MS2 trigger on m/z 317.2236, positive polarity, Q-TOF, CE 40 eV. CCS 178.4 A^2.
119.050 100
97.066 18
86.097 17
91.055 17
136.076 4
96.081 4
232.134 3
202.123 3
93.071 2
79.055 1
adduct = [M+H]+
candidate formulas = C19H28N2O2 (+3.9 ppm), C14H26F2N6 (-7.5 ppm), C16H29F5 (-8.3 ppm), C12H25FN8O (+8.8 ppm); 13 CHNOPSFCl formulas within 10 ppm
formula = C19H28N2O2
fragments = 136.076 C8H10NO+, 119.050 C8H7O+, 97.066 C6H9O+, 96.081 C6H10N+, 91.055 C7H7+, 86.097 C5H12N+
rdbe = 7
smiles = Cc1cccc(C(=O)NCC2(N3CCCCC3)CCOCC2)c1
